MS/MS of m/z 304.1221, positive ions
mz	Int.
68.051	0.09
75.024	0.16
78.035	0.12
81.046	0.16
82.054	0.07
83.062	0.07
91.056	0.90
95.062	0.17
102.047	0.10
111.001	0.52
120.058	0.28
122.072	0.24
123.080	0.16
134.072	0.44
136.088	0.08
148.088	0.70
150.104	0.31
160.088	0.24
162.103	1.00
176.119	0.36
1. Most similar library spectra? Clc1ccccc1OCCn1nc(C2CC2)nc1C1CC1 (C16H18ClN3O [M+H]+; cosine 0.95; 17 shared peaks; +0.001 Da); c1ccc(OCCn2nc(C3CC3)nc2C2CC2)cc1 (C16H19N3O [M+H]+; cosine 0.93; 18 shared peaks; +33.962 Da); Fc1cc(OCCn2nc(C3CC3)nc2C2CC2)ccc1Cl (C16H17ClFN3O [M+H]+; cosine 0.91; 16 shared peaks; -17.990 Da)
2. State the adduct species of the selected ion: [M+H]+
3. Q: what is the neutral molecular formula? C16H18ClN3O
4. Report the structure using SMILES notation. Clc1cccc(OCCn2nc(C3CC3)nc2C2CC2)c1
5. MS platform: Bruker timsTOF Pro 2
6. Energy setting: 60 eV
7. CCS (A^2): 170.7
